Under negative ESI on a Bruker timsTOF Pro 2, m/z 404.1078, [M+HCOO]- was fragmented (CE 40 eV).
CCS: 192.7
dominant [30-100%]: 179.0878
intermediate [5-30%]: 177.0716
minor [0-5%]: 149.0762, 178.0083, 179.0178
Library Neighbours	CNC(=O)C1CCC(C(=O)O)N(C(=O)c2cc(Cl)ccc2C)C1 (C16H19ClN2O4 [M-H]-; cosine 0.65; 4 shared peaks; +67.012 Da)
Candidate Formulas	C7H18ClF4N7O3 (+0.1 ppm), C18H18FN3O2S (-2.2 ppm), C11H18N7O5P (-3.1 ppm), C20H22ClNOS (-4.1 ppm); 93 CHNOPSFCl formulas within 10 ppm
Formula	C18H18FN3O2S
Fragments	179.0878 C11H12FO-, 177.0716 C11H10FO-
Smiles	C1COCCC1(C(=O)NCc1cn2ccsc2n1)c1cccc(F)c1
